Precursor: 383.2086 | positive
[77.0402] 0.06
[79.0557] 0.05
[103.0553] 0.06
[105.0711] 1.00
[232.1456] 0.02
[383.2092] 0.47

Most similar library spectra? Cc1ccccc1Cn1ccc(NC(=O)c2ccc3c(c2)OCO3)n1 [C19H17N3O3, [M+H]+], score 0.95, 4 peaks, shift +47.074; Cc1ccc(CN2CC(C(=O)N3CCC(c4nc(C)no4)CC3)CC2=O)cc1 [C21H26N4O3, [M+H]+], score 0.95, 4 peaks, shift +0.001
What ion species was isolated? [M+H]+
Which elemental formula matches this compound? C21H26N4O3
Which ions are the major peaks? 105.0711 C8H9+, 103.0553 C8H7+, 79.0557 C6H7+, 77.0402 C6H5+
Which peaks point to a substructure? 77.0402 = phenyl
Can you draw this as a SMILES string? Cc1ccccc1CN1CCOC(c2noc(C(C)c3c(C)noc3C)n2)C1
Instrument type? Bruker timsTOF Pro 2
CE: stepped 20/40/60 eV
Collision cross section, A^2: 200.0
